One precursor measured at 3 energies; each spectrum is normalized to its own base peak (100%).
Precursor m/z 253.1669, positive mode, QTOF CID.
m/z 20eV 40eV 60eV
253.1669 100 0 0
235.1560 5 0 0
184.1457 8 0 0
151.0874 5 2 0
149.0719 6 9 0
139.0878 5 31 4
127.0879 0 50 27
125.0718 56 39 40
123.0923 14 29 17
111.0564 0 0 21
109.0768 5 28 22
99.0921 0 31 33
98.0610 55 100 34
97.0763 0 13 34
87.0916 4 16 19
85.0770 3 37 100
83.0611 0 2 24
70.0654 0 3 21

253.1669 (C12H21N4O2+) is most intense at low collision energy but is overtaken by 85.0770 (C4H9N2+) at high collision energy.
Identify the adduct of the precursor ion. [M+H]+
Peak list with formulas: 139.0878 C7H11N2O+, 127.0879 C6H11N2O+, 125.0718 C6H9N2O+, 123.0923 C7H11N2+, 111.0564 C5H7N2O+, 109.0768 C6H9N2+, 99.0921 C5H11N2+, 98.0610 C5H8NO+
What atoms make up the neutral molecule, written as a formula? C12H20N4O2
What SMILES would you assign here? Cc1nn(C)c(C)c1OCC(=O)N1CCNCC1
Which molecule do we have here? 1-(piperazin-1-yl)-2-[(1,3,5-trimethyl-1H-pyrazol-4-yl)oxy]ethan-1-one
